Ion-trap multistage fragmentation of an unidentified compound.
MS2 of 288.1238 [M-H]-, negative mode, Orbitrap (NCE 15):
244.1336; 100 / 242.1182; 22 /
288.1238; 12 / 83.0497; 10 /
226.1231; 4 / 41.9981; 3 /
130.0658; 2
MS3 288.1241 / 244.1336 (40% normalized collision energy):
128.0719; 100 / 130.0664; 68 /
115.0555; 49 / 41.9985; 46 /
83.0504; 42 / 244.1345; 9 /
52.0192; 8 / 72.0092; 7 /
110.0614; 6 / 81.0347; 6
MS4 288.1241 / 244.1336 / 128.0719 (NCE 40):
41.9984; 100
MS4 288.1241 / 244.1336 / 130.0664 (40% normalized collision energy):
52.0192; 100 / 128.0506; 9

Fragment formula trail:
C16H18NO4-, minus CO2 gives C15H18NO2-, minus C9H8 gives C6H10NO2-
C16H18NO4-, minus CO2 gives C15H18NO2-, minus C6H10O2 gives C9H8N-
Question: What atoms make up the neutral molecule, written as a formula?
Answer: C16H19NO4
Question: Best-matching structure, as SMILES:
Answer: O=C(NC1(C(=O)O)CCc2ccccc21)C1CCCCO1
